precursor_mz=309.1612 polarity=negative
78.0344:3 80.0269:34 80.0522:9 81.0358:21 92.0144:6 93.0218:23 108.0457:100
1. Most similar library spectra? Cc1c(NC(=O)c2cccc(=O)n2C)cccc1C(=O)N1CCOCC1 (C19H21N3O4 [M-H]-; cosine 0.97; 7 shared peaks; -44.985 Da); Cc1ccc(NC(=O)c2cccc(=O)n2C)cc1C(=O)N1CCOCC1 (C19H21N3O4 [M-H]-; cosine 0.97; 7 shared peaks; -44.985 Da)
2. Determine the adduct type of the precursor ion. [M-H]-
3. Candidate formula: C19H22N2O2
4. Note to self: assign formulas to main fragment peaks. 108.0457 C6H6NO-; 93.0218 C5H3NO-; 92.0144 C5H2NO-; 80.0522 C5H6N-; 78.0344 C5H4N-
5. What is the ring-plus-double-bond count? 10
6. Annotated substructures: amide; benzene ring; pyridine
7. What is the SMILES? Cn1c(C(=O)NC(c2ccccc2)C2CCCC2)cccc1=O
8. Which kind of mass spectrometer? Bruker timsTOF Pro 2
9. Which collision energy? 60 eV
10. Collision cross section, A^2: 179.4
